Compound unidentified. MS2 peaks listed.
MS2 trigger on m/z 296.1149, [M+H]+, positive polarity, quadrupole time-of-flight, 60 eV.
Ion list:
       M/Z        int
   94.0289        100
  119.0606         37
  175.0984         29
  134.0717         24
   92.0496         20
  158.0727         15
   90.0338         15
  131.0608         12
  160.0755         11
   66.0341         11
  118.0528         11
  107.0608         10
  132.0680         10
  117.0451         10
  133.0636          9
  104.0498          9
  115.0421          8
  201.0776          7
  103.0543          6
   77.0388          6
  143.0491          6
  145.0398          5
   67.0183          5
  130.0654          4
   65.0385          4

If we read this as [M+H]+, the neutral should be 296.1149 - 1.0073 = 295.1076 Da.
For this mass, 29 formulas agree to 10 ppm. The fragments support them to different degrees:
C12H14FN5O3 -1.5 ppm, 100%
C15H13N5O2 +2.4 ppm, 100%
C13H18N3O3P -3.2 ppm, 91%
C12H17N5O2S -9.1 ppm, 100%
Result: C15H13N5O2 (+2.4 ppm, RDBE 12). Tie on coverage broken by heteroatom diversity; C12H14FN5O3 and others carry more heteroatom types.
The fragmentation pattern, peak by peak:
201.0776 C10H9N4O+, loss of C5H5NO
175.0984 C9H11N4+, loss of C6H3NO2
158.0727 C9H8N3+, loss of C6H6N2O2
104.0498 C7H6N+, loss of C8H8N4O2
94.0289 C5H4NO+, loss of C10H10N4O
92.0496 C6H6N+, loss of C9H8N4O2
90.0338 C6H4N+, loss of C9H10N4O2
77.0388 C6H5+, loss of C9H9N5O2; phenyl
66.0341 C4H4N+, loss of C11H10N4O2
Conclusion: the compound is Cn1cnc(-c2cccc(NC(=O)c3ncccc3O)c2)n1, formula C15H13N5O2.
